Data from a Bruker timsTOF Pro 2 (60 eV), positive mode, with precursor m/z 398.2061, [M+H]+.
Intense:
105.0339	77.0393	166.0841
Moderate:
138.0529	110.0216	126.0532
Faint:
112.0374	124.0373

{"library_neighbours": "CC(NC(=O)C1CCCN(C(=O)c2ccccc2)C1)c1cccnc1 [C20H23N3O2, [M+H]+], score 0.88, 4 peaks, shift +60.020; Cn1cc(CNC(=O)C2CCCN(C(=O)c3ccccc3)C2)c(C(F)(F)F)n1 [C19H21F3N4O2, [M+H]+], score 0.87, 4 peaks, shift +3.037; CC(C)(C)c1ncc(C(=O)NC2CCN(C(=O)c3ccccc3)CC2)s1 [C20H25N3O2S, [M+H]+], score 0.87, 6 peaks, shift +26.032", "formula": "C20H26F3N3O2", "fragments": "166.0841 C7H11F3N+; 138.0529 C5H7F3N+; 126.0532 C4H7F3N+; 110.0216 C3H3F3N+; 105.0339 C7H5O+", "smiles": "O=C(NC1CCN(C(=O)c2ccccc2)CC1)C1CCCN(CC(F)(F)F)C1"}
